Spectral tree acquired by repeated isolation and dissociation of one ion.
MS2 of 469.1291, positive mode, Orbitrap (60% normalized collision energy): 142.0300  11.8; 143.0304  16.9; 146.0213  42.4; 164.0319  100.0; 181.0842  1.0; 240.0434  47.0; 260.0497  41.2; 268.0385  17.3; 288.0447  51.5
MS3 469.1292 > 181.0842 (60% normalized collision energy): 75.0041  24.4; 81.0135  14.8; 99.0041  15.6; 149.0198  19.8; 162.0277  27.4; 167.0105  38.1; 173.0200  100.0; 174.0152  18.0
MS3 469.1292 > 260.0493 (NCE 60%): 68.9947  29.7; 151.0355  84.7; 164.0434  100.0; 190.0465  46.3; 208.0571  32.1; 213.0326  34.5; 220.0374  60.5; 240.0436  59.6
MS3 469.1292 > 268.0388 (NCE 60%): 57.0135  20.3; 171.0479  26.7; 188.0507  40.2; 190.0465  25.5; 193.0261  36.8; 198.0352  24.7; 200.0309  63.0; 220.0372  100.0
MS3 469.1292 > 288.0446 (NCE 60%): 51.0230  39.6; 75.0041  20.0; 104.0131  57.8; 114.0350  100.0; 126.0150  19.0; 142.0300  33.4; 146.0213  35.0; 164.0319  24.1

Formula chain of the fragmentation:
C21H18F5N4O3+ -(C9H11N3O3)-> C12H7F5N+
{"adduct": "[M+H]+", "formula": "C21H17F5N4O3", "smiles": "CN1CCCn2c1cc(OCc1cc(F)c(Oc3ccc(C(F)(F)F)nc3)c(F)c1)nc2=O", "name": "Lp-PLA2-IN-1"}
